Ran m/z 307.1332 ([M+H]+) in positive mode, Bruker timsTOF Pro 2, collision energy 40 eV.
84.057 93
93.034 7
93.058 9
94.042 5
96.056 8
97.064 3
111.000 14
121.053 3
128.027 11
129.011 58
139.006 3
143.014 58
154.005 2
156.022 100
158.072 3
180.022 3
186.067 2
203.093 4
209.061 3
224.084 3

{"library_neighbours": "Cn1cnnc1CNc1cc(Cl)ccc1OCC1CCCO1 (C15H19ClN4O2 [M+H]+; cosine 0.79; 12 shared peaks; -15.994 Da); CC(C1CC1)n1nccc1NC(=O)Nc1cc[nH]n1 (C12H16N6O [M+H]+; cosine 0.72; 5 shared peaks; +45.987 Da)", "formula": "C15H19ClN4O", "smiles": "Cn1ncnc1CNc1cc(Cl)ccc1OCC1CCC1"}
